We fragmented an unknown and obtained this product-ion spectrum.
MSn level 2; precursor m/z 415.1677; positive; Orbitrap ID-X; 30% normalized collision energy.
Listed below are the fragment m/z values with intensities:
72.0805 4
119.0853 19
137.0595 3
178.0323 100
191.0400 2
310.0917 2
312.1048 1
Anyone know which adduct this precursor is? [M+H]+. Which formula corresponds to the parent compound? C22H26N2O4S. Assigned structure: COc1ccc(C2Sc3ccccc3N(CCN(C)C)C(=O)C2OC(C)=O)cc1. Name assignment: diltiazem.
